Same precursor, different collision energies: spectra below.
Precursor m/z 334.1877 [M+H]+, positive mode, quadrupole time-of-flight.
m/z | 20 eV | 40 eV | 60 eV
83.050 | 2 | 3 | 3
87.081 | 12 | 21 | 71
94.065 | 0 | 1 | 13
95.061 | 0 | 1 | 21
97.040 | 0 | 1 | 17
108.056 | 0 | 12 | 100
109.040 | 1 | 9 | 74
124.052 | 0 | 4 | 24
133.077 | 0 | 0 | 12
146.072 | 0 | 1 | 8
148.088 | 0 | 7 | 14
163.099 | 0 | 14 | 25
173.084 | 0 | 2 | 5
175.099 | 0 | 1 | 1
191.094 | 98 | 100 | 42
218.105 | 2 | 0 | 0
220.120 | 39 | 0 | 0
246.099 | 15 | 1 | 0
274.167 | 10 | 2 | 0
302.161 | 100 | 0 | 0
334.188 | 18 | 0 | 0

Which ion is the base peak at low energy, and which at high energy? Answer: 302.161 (C15H20N5O2+) and 108.056 (C5H6N3+), respectively.
For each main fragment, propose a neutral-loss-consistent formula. 302.161 C15H20N5O2+; 246.099 C11H12N5O2+; 220.120 C10H14N5O+; 191.094 C9H11N4O+; 163.099 C8H11N4+; 109.040 C5H5N2O+; 108.056 C5H6N3+; 97.040 C4H5N2O+
Give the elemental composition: C16H23N5O3
What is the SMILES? CCC(C)(OC)C(=O)N1CC(C)(c2nnc(-c3cn(C)cn3)o2)C1
